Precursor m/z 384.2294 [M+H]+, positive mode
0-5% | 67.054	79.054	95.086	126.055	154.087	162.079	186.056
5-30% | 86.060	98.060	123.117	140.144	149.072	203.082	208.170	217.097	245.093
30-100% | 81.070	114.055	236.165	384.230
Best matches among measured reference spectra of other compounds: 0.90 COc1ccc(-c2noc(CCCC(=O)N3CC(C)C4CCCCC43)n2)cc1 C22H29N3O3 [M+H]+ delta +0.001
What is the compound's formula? C22H29N3O3
Structure, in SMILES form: COc1ccc(-c2noc(CCCC(=O)N3CCCC4CCCCC43)n2)cc1
Which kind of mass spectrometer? Bruker timsTOF Pro 2
CE: stepped 20/40/60 eV
CCS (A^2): 197.5
